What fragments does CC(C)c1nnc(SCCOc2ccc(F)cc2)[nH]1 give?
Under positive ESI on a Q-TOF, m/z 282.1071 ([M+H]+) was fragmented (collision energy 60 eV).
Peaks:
<peaks>
154.0441 65,
144.0593 23 <C5H10N3S+>,
128.0284 100,
109.0455 86 <C7H6F+>,
95.0296 91 <C6H4F+>,
91.0548 42,
83.0294 23 <C5H4F+>,
75.0231 50 <C6H3+>
</peaks>
